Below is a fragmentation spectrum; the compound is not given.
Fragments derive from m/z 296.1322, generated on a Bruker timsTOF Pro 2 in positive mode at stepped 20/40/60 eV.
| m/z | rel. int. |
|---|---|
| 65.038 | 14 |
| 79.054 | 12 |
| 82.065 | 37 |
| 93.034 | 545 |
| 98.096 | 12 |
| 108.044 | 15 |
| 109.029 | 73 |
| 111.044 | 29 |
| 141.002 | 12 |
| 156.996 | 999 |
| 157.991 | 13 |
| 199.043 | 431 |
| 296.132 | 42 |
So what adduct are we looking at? [M+H-H2O]+
So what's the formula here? C15H23NO4S
Structure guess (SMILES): CC(C)Oc1ccc(S(=O)(=O)N(C)CC2(CO)CC2)cc1
